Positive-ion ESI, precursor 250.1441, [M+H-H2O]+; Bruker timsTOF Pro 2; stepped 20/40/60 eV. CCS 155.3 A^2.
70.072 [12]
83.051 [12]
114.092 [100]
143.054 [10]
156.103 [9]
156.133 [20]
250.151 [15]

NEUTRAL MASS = 267.1471
FORMULA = C14H21NO4
FRAGMENTS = 156.103 C8H14NO2+; 114.092 C6H12NO+; 83.051 C5H7O+
GROUPS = carboxylic acid, amide
SMILES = O=C(O)CCN(CC1CCCO1)C(=O)C1CC=CC1
